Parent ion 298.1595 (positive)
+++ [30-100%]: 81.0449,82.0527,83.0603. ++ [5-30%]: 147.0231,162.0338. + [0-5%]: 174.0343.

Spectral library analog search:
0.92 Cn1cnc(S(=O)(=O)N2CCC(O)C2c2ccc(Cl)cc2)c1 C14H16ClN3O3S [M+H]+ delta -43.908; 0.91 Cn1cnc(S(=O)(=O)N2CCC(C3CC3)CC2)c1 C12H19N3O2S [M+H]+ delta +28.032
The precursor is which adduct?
[M+H]+
Write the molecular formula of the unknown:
C14H23N3O2S
Elemental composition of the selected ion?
C14H24N3O2S+
Substructures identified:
sulfonamide, imidazole
What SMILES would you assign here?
CC(C)C1N(S(=O)(=O)c2cn(C)cn2)CC12CCCC2
MS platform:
Bruker timsTOF Pro 2
Energy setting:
60 eV
CCS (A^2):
171.0
